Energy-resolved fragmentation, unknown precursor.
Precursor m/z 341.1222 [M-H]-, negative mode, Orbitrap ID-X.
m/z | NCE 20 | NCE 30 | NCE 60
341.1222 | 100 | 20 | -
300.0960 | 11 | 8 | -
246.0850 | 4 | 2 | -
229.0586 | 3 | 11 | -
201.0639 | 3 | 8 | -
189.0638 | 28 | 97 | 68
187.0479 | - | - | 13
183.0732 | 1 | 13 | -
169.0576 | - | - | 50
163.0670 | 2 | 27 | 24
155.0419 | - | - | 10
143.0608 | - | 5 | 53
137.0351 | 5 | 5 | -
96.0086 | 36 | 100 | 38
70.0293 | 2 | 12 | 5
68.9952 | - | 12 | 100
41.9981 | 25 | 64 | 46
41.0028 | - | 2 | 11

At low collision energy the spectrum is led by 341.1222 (C15H16F3N4O2-); at high energy, 68.9952 (CF3-) takes over.
Dominant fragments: 300.0960 C13H13F3N3O2-; 189.0638 C8H8F3N2-; 187.0479 C8H6F3N2-; 183.0732 C9H9F2N2-; 169.0576 C8H7F2N2-; 163.0670 C9H8FN2-; 143.0608 C9H7N2-; 70.0293 C3H4NO-
Assigned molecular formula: C15H17F3N4O2
Predicted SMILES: Cc1cc(CNC(=O)Cn2nc(C(F)(F)F)c3c2CCCC3)on1
